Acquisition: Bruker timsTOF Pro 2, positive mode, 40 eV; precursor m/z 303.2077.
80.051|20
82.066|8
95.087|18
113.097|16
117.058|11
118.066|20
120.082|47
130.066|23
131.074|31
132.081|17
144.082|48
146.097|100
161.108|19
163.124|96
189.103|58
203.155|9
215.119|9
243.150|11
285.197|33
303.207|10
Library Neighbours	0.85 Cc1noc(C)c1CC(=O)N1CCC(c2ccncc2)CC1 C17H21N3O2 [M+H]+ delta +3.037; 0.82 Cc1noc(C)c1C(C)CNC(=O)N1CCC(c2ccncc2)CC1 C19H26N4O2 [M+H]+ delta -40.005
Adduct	[M+H]+
Formula	C18H26N2O2
Fragments	189.103 C11H13N2O+; 163.124 C10H15N2+; 146.097 C10H12N+; 144.082 C10H10N+; 120.082 C8H10N+
Smiles	CCC1OCCCC1C(=O)N1CCC(c2ccncc2)CC1
